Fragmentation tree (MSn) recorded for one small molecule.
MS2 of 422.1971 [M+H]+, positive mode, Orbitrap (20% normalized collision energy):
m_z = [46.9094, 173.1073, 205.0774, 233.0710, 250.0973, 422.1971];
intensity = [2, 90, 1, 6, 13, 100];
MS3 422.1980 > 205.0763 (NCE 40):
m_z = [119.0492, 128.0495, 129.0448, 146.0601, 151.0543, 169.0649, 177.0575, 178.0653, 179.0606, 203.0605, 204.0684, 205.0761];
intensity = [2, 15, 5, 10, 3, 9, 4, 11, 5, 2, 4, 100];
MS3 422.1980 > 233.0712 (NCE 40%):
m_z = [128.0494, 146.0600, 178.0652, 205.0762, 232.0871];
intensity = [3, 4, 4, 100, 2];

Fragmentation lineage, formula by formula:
C26H24N5O+ -(C12H15N3O)-> C14H9N2+
C26H24N5O+ -(C11H15N3)-> C15H9N2O+
Q: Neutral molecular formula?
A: C26H23N5O
Q: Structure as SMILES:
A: CC(C)C(NC(=O)c1cc(-c2cccnc2)nc2ccccc12)c1nc2ccccc2[nH]1
